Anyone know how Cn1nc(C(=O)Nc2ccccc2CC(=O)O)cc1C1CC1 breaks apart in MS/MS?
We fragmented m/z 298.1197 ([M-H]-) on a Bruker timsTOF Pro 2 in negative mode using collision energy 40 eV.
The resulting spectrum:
121.076 100
132.044 54
254.129 13
Collision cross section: 176.5
